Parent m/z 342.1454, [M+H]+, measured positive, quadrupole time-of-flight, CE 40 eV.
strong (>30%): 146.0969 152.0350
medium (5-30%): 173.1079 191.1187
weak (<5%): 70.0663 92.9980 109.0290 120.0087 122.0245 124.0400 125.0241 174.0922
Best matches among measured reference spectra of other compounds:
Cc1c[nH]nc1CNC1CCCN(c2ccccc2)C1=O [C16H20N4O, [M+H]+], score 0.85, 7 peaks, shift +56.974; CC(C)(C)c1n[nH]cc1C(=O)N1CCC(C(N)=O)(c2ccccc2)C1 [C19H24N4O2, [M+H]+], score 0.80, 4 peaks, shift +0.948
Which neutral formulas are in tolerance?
C18H19N3O4 (+1.7 ppm), C13H20ClN7O2 (+4.2 ppm), C13H28ClN3OS2 (+5.5 ppm), C14H15N9O2 (+9.5 ppm); 54 CHNOPSFCl formulas within 10 ppm
Which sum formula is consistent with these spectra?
C18H19N3O4
What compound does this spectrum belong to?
4-methoxy-6-oxo-N-(2-oxo-1-phenylpiperidin-3-yl)-1,6-dihydropyridine-3-carboxamide
What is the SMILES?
COc1cc(=O)[nH]cc1C(=O)NC1CCCN(c2ccccc2)C1=O
